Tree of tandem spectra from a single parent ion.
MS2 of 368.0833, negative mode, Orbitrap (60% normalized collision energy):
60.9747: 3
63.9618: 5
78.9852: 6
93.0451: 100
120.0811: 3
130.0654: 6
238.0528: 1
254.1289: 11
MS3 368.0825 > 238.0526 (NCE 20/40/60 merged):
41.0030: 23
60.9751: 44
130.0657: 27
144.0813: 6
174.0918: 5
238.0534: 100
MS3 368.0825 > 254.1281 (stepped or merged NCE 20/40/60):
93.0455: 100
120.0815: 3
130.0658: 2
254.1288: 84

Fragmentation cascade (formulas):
C16H19ClN3O3S- -(CH3ClO2S)-> C15H16N3O-
Q: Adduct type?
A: [M+Cl]-
Q: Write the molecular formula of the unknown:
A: C16H19N3O3S
Q: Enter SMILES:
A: Cc1ccc(C)c(N(CC(=O)Nc2cccnc2)S(C)(=O)=O)c1
